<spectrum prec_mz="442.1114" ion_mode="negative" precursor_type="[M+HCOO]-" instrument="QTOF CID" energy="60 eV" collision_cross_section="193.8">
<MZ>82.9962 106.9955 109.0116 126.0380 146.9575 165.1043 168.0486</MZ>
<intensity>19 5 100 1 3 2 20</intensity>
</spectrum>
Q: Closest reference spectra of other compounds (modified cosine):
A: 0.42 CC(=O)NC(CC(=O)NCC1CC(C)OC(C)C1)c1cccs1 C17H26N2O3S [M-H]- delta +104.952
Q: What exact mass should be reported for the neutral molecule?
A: 397.1130
Q: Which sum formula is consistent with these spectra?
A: C17H23N3O4S2
Q: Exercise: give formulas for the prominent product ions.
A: 168.0486 C8H10NOS-, 146.9575 C4H3O2S2-, 109.0116 C6H5S-, 106.9955 C6H3S-, 82.9962 C4H3S-
Q: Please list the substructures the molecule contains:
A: amide; alcohol; sulfonamide; pyridine; thiophene
Q: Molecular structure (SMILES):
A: CC(=O)NC(C)c1ccc(S(=O)(=O)N(CCCO)Cc2ccccn2)s1
